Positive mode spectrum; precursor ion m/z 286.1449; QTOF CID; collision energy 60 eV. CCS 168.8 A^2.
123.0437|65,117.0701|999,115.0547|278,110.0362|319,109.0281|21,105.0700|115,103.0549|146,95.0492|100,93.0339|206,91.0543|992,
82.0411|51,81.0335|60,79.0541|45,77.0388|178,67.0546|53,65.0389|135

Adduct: [M+H]+
Neutral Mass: 285.1365
Candidate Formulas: C17H19NO3 (+4.0 ppm), C14H23NO3S (-7.9 ppm), C12H17F2N5O (-8.7 ppm), C10H16FN7O2 (+9.4 ppm); 23 CHNOPSFCl formulas within 10 ppm
Formula: C17H19NO3
Fragments: 117.0701 C9H9+; 110.0362 C6H6O2+; 91.0543 C7H7+
Diagnostic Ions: 91.0543 = benzyl/tropylium; 77.0388 = phenyl
Smiles: O=C(COc1ccc(O)cc1)NCCCc1ccccc1
